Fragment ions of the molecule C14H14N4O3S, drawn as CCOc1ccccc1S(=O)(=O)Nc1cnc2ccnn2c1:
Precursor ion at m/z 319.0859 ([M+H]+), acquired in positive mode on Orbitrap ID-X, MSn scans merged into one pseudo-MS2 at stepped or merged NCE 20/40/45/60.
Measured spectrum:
|Ion m/z|relative abundance|assignment|
|:-:|:-:|:-:|
|52.0181|13||
|53.0259|11||
|65.0384|21|C5H5+|
|80.0368|13||
|106.0398|13||
|107.0476|55||
|113.0053|23|C5H5OS+|
|133.0507|17|C6H5N4+|
|134.0585|63|C6H6N4+|
|141.0003|32|C6H5O2S+|
|319.0857|100|C14H15N4O3S+|
